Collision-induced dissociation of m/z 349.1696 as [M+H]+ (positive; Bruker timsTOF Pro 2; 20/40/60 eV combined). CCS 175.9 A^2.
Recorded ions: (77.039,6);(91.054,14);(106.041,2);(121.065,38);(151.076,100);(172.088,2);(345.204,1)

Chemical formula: C17H24N4O2S. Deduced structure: Cc1nsc(N2CCCN(Cc3ccc(OC)cc3OC)CC2)n1.
